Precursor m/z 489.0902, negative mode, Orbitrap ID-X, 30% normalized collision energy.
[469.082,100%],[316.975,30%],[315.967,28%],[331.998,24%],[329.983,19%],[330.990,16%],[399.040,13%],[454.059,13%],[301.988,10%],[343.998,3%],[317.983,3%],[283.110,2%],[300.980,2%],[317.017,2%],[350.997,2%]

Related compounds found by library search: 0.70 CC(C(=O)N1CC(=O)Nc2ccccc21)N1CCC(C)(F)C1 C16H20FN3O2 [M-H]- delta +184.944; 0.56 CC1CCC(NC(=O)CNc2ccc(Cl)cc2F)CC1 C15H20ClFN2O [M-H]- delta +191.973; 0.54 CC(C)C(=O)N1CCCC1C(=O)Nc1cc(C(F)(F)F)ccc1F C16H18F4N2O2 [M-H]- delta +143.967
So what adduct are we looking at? [M-H]-
What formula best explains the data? C23H21Cl2FN4O3
Write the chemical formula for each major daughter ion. 469.082 C23H19Cl2N4O3-, 454.059 C22H16Cl2N4O3-
What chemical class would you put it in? Organoheterocyclic compounds > Diazanaphthalenes > Benzodiazines
Notes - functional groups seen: amide; methoxy; aniline nitrogen; benzene ring; piperidine; pyrimidine; aryl fluoride
Proposed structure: C=CC(=O)N1CCC(Oc2cc3c(Nc4ccc(Cl)c(Cl)c4F)ncnc3cc2OC)CC1
Library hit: Poziotinib
